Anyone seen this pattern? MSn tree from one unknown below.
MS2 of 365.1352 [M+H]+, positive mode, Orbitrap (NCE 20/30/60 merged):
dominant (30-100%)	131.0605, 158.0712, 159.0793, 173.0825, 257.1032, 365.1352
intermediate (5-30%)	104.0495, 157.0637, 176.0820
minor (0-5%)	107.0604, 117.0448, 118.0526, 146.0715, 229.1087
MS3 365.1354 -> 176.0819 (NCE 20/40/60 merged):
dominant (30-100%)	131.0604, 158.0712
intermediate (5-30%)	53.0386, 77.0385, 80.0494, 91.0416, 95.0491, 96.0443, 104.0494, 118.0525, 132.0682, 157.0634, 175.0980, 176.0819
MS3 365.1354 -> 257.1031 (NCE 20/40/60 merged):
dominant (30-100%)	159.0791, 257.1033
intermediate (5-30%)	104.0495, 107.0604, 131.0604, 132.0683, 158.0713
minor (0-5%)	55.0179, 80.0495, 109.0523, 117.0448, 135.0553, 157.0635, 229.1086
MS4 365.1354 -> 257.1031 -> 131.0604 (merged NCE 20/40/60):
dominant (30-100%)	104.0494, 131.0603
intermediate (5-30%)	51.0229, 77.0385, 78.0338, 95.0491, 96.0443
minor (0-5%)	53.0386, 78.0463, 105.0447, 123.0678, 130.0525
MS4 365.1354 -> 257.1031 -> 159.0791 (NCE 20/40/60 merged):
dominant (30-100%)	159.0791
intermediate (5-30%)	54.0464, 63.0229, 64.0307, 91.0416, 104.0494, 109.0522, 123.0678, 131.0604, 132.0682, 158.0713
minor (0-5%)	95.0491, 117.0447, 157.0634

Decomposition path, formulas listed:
C18H17N6O3+ -(C9H7N3O2)-> C9H10N3O+
1. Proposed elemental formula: C18H16N6O3
2. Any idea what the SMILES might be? O=C(CCc1nc(-c2ccco2)no1)NCc1ccnc(-n2ccnc2)c1
